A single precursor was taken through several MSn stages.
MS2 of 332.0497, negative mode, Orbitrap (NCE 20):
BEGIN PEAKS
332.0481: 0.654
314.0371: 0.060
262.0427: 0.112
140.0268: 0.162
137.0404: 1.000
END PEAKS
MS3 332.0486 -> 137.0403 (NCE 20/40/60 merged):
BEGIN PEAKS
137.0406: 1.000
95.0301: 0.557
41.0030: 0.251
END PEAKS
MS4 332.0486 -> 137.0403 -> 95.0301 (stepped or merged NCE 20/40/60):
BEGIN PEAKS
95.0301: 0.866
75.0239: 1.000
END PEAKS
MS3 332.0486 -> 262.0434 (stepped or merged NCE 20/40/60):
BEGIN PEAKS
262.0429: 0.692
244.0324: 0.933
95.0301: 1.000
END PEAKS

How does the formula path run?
C17H12ClFNO3- -(C9H6ClNO2)-> C8H6FO- -(C2H2O)-> C6H4F-
C17H12ClFNO3- -(FH3O3)-> C17H9ClN-
ADDUCT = [M-H]-
FORMULA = C17H13ClFNO3
NAME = SEC inhibitor KL-2
SMILES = Cc1ccc(Cl)cc1NC(=O)C(=O)C=C(O)c1ccc(F)cc1
